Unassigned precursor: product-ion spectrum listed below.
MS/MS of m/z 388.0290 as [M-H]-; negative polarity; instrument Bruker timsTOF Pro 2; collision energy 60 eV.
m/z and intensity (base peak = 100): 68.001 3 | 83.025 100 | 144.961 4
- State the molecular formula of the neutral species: C15H17Cl2N3O3S
- Elucidated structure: Clc1cc(Cl)cc(S(=O)(=O)NC2(c3noc(C)n3)CCCCC2)c1
